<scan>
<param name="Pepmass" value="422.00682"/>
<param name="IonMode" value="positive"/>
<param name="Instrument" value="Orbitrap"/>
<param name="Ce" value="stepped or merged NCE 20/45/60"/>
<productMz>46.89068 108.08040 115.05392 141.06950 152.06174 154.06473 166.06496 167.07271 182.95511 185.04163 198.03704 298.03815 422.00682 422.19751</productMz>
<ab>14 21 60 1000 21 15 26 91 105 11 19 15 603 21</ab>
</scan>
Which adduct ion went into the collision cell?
[M+H]+
Proposed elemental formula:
C19H12BrN5S
Elucidated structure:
Brc1cncc(-c2nnc3sc(Cc4cccc5ccccc45)nn23)c1
